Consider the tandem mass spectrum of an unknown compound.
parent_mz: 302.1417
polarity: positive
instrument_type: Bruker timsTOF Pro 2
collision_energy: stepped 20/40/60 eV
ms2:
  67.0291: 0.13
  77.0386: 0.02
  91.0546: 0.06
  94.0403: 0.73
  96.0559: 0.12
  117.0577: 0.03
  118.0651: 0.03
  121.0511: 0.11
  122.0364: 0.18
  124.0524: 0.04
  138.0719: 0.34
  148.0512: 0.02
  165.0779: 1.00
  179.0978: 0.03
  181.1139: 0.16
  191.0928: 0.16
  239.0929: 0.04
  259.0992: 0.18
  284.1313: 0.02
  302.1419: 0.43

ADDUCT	[M+H]+
NEUTRAL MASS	301.1339
PRECURSOR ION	C15H17FN5O+
FORMULA	C15H16FN5O
RDBE	10
GROUPS	amide; aniline nitrogen; benzene ring; piperazine; aryl fluoride
SMILES	Nc1nccnc1C(=O)N1CCN(c2ccccc2F)CC1
NAME	3-[4-(2-fluorophenyl)piperazine-1-carbonyl]pyrazin-2-amine
